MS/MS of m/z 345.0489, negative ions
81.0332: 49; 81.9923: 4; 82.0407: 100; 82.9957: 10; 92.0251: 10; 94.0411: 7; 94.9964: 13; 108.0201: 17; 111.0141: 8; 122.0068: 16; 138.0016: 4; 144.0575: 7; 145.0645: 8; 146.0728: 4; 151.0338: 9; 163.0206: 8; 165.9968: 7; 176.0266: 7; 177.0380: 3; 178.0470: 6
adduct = [M-H]-
formula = C15H14N4O2S2
rdbe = 11
smiles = O=C(CNC(=O)c1ccsc1)Nc1ccnn1Cc1ccsc1
instrument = Bruker timsTOF Pro 2
collision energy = 60 eV
ccs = 181.6
